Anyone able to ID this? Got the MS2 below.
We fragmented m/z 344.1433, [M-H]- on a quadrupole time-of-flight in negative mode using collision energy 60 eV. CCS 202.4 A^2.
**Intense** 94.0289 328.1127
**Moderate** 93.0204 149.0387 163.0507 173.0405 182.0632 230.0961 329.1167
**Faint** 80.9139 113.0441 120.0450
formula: C18H23N3O2S
smiles: CC(C)(C)c1csc(C2CCN(C(=O)c3cncc(O)c3)CC2)n1
